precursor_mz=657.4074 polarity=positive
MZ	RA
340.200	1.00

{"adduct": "[2M+Na]+", "neutral_mass": "317.2103", "formula": "C18H27N3O2", "precursor_ion": "C36H54N6NaO4+", "fragments": "340.200 C18H27N3NaO2+", "instrument": "Bruker timsTOF Pro 2", "collision_energy": "20 eV", "ccs": "261.8"}
